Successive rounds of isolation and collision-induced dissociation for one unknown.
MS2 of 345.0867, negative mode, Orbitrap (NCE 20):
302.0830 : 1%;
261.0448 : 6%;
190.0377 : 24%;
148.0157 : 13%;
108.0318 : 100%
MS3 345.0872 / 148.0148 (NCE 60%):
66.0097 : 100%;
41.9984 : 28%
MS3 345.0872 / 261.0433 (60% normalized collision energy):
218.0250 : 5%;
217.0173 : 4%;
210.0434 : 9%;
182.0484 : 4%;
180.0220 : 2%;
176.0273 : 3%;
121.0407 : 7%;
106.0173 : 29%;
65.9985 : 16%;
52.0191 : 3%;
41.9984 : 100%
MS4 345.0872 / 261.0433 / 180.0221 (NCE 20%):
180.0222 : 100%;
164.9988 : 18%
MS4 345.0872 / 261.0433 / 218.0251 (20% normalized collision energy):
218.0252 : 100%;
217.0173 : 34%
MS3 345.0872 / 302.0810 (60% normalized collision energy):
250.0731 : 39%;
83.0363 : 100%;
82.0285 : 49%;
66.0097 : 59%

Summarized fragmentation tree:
C15H14ClN6O2-, minus C2H4N4 gives C13H10ClN2O2-, minus C4H3NO gives C9H7ClNO-
C15H14ClN6O2-, minus C2H4N4 gives C13H10ClN2O2-, minus C2H3O gives C11H7ClN2O-
C15H14ClN6O2-, minus CHNO gives C14H13ClN5O-
ADDUCT	[M-H]-
FORMULA	C15H15ClN6O2
SMILES	CN(Cc1ccc(Cl)cc1)C(=O)CCc1nc(-c2ncn[nH]2)no1
